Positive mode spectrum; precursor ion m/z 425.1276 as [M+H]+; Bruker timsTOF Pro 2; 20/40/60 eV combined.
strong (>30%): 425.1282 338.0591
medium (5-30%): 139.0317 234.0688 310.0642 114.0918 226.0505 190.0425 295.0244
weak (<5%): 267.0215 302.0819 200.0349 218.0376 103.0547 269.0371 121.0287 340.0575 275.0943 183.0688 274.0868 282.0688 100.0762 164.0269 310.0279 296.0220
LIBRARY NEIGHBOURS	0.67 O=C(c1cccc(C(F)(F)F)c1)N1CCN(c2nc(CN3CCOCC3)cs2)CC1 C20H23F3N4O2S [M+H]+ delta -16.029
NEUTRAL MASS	424.1190
CANDIDATE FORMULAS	C19H28ClF2O2PS (-0.2 ppm), C11H18F2N10O4S (+0.5 ppm), C22H26Cl2O4 (-1.2 ppm), C23H21ClN2O4 (+3.2 ppm), C12H27F2N4O4PS2 (+5.6 ppm); 239 CHNOPSFCl formulas within 10 ppm
FORMULA	C23H21ClN2O4
FRAGMENTS	338.0591 C19H13ClNO3+; 310.0642 C18H13ClNO2+; 302.0819 C19H12NO3+; 267.0215 C16H8ClO2+; 234.0688 C13H13ClNO+; 226.0505 C13H8NO3+; 190.0425 C11H9ClN+; 114.0918 C6H12NO+
SMILES	O=C1c2oc3ccccc3c(=O)c2C(c2cccc(Cl)c2)N1CCN1CCOCC1
